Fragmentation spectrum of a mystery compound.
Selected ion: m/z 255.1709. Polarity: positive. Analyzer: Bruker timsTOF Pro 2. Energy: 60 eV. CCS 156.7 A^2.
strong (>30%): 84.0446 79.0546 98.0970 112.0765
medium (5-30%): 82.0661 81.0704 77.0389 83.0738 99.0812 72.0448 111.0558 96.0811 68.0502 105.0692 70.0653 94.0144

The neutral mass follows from [M+H]+ as 255.1709 - 1.0073 = 254.1636 Da.
8 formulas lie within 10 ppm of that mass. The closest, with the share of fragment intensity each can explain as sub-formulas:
C13H22N2O3 +2.3 ppm, 99%
C11H24F2N2S +3.1 ppm, 18%
C7H23N6O2P +6.3 ppm, 27%
C11H19FN6 -7.5 ppm, 82%
Since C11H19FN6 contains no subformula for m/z 112.0765, and C13H22N2O3 yields C6H10NO+, the latter is preferred.
The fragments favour C13H22N2O3 (+2.3 ppm; RDBE 4).
Here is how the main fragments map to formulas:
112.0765 C6H10NO+, loss of C7H13NO2
98.0970 C6H12N+, loss of C7H11NO3
84.0446 C4H6NO+, loss of C9H17NO2
83.0738 C5H9N+, loss of C8H14NO3
82.0661 C5H8N+, loss of C8H15NO3
81.0704 C6H9+, loss of C7H14N2O3
79.0546 C6H7+, loss of C7H16N2O3
Our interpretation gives N-(2,3-dimethyloxolan-3-yl)-1-ethyl-5-oxopyrrolidine-3-carboxamide (C13H22N2O3): CCN1CC(C(=O)NC2(C)CCOC2C)CC1=O
